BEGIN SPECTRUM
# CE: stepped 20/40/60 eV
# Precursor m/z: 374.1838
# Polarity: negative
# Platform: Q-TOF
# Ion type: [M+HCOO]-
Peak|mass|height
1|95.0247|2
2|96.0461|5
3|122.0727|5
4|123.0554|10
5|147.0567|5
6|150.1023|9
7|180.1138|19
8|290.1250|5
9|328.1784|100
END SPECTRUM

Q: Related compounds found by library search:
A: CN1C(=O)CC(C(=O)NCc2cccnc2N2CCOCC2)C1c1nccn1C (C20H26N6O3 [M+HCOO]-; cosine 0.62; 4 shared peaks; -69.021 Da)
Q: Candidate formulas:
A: C17H23N5O2 (+1.3 ppm), C12H26F3N5S (-1.5 ppm), C11H29Cl2N7 (-1.7 ppm), C9H28ClN9S (-6.4 ppm), C12H29FN3O4P (-7.2 ppm); 26 CHNOPSFCl formulas within 10 ppm
Q: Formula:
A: C17H23N5O2
Q: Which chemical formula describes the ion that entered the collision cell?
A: C18H24N5O4-
Q: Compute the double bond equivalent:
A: 9
Q: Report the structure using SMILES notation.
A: c1c(C2CN(C(=O)NCc3cncc(C)c3)CCO2)cnn1CC
